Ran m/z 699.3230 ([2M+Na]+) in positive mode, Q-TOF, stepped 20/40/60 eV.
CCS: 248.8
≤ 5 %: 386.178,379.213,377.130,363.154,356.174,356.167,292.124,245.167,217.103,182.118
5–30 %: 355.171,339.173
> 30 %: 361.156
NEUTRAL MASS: 338.1664
PRECURSOR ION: C34H52N4NaO6S2+
FORMULA: C17H26N2O3S
GROUPS: lactam, sulfone, tertiary amine, benzene ring
SMILES: Cc1cc(C)c(N2CCC(N(C)CCS(C)(=O)=O)C2=O)c(C)c1
